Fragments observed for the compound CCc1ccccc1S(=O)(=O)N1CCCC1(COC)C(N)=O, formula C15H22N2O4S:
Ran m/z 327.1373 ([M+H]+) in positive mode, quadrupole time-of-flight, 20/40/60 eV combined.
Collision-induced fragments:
- +++ (above 30% of base peak): 105.071 [C8H9+], 282.116 [C14H20NO3S+]
- ++ (5-30%): 77.039 [C6H5+], 79.055 [C6H7+], 81.045 [C4H5N2+], 103.055 [C8H7+], 109.077 [C6H9N2+], 112.077 [C6H10NO+], 114.092 [C6H12NO+], 141.103 [C7H13N2O+], 169.032 [C8H9O2S+]
- + (below 5%): 82.066 [C5H8N+]
